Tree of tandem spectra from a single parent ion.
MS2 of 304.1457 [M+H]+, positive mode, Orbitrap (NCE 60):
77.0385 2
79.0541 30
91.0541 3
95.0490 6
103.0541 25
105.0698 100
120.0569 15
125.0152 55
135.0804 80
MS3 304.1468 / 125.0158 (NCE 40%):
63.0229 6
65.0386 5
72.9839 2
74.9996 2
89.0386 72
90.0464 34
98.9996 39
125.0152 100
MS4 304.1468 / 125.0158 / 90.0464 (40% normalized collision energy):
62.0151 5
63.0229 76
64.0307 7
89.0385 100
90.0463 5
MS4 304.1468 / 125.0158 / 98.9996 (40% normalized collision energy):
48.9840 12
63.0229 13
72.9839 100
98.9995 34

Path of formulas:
C18H23ClNO+, minus C11H17NO gives C7H6Cl+, minus Cl gives C7H6+
C18H23ClNO+, minus C11H17NO gives C7H6Cl+, minus C2H2 gives C5H4Cl+
Chemical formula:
C18H22ClNO
Into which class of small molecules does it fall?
Benzenoids > Benzene and substituted derivatives > Phenylpropylamines
Name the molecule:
Tecalcet
Tentative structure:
COc1cccc(C(C)NCCCc2ccccc2Cl)c1
